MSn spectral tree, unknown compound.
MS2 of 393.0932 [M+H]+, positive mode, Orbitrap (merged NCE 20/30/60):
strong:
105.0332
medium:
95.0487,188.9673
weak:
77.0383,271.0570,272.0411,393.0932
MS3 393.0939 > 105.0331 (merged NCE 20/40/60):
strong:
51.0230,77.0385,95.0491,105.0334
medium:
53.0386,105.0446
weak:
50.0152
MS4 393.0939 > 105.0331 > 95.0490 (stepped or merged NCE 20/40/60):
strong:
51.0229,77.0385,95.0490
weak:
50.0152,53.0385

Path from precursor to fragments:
C18H21N2O4S2+ -(C11H16N2O3S2)-> C7H5O+
Formula	C18H20N2O4S2
Smiles	CS(=O)(=O)c1csc(C(=O)N2CCC(NC(=O)c3ccccc3)CC2)c1
